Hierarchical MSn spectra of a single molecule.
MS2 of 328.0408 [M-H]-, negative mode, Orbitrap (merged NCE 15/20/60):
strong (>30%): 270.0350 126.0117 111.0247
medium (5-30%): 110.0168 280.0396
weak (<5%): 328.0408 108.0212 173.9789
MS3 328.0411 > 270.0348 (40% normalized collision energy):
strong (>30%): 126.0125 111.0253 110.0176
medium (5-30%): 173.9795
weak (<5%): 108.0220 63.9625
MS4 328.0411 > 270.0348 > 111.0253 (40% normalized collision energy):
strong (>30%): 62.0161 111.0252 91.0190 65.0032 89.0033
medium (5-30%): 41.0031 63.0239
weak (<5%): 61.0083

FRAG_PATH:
C12H11FN3O5S- -(C2H2O2)-> C10H9FN3O3S- -(C4H5N3O2S)-> C6H4FO-
Molecular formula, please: C12H12FN3O5S
Structure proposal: Cn1ccc(NS(=O)(=O)c2ccc(OCC(=O)O)c(F)c2)n1
